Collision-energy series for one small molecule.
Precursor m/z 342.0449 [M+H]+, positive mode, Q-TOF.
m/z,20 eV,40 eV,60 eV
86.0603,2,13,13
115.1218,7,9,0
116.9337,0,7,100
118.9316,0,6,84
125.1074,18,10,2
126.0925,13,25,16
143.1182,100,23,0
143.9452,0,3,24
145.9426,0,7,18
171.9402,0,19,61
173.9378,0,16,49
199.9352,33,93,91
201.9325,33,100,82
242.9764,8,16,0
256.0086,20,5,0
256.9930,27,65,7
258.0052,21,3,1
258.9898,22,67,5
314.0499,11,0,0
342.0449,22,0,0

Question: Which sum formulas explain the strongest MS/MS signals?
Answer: 314.0499 C12H17BrN3O2+, 256.9930 C9H10BrN2O2+, 256.0086 C9H11BrN3O+, 242.9764 C8H8BrN2O2+, 199.9352 C6H3BrNO2+, 171.9402 C5H3BrNO+, 143.9452 C4H3BrN+, 143.1182 C7H15N2O+
Question: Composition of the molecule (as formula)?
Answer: C13H16BrN3O3
Question: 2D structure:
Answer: c1(C(=O)N2CCN(C)C(=O)C2(C)C)c[nH]c(=O)c(Br)c1
